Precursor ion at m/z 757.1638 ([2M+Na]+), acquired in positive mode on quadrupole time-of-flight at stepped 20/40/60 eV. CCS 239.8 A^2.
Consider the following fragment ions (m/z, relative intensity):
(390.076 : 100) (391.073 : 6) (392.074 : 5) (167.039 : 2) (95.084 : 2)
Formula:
C15H17F4NO3S
What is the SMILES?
c1cc(F)c(S(=O)(=O)N(C)C(C2CC2)C2CC2)c(OC(F)(F)F)c1
